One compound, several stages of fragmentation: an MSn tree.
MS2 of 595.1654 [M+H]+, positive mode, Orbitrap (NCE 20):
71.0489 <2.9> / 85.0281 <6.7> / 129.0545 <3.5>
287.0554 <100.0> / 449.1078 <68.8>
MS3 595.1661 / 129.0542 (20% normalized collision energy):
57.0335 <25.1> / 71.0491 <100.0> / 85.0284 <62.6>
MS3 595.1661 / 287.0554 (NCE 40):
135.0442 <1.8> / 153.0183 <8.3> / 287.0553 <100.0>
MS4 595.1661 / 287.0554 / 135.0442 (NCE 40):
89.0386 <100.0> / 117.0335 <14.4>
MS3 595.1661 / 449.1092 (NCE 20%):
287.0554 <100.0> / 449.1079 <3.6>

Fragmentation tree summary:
C27H31O15+, minus C21H22O12 gives C6H9O3+
C27H31O15+, minus C12H20O9 gives C15H11O6+, minus C7H4O4 gives C8H7O2+
C27H31O15+, minus C6H10O4 gives C21H21O11+
Which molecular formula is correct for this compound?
C27H30O15
Structure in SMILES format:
CC1OC(OCC2OC(Oc3cc(O)c4c(=O)cc(-c5ccc(O)c(O)c5)oc4c3)C(O)C(O)C2O)C(O)C(O)C1O
Which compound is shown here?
Luteolin 7-rutinoside
